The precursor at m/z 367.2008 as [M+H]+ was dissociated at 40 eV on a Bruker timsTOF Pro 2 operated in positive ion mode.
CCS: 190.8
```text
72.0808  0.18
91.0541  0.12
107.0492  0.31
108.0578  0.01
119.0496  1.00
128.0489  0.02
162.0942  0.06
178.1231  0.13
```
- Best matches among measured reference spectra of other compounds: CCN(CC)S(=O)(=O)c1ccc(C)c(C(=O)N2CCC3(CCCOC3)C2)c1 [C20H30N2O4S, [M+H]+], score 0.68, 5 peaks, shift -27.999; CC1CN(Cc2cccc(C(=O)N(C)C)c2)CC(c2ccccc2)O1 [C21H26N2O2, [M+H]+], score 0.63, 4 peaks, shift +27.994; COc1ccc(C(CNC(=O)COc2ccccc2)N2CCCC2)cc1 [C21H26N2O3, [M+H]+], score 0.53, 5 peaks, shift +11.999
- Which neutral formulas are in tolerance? C22H26N2O3 (-2.2 ppm), C15H31N2O6P (+4.2 ppm), C16H28F2N2O5 (-8.5 ppm), C17H32FO5P (-9.9 ppm); 50 CHNOPSFCl formulas within 10 ppm
- Which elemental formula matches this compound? C22H26N2O3
- Assign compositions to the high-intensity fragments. 119.0496 C8H7O+, 107.0492 C7H7O+, 72.0808 C4H10N+
- Substructure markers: 91.0541 = benzyl/tropylium
- What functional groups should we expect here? amide; benzene ring
- What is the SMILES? Cc1cccc(C(=O)NC(C)C(=O)N2Cc3ccccc3OC(C)(C)C2)c1
- Name: N-[1-(2,2-dimethyl-2,3,4,5-tetrahydro-1,4-benzoxazepin-4-yl)-1-oxopropan-2-yl]-3-methylbenzamide
